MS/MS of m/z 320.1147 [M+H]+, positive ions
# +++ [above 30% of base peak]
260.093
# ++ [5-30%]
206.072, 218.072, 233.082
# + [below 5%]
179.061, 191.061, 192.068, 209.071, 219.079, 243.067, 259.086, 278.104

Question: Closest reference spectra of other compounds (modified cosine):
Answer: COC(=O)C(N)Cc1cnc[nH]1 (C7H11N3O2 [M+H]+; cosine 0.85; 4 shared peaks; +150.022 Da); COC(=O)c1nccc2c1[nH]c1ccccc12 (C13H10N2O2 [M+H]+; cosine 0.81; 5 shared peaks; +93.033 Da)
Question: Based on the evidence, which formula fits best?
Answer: C17H13N5O2
Question: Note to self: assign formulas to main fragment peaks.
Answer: 278.104 C15H12N5O+; 260.093 C15H10N5+; 243.067 C15H7N4+
Question: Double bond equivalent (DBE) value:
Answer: 14
Question: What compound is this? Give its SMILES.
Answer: COC(=O)c1cc2c([nH]c3ccccc32)c(-c2ccnc(N)n2)n1
Question: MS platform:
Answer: Orbitrap ID-X
Question: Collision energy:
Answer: 60% (normalized)
